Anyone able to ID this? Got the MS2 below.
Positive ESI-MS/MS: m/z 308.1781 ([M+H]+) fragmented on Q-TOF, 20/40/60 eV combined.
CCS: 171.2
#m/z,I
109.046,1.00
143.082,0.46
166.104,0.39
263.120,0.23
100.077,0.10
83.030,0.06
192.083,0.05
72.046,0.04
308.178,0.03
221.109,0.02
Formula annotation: C16H22FN3O2. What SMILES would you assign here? C(CNC(=O)N(Cc1ccccc1F)C1CC1)C(=O)N(C)C.
